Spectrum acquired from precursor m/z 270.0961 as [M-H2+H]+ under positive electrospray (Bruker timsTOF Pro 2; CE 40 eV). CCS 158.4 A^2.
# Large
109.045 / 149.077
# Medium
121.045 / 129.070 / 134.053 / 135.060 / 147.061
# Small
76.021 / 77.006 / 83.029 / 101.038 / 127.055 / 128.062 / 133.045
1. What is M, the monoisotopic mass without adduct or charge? 271.1042
2. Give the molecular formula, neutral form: C13H18FNO2S
3. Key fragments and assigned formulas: 109.045 C7H6F+; 76.021 C2H6NS+
4. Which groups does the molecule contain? sulfonamide; benzene ring; aryl fluoride
5. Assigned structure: c1(C)cc(S(=O)(=O)NC2CCCCC2)ccc1F
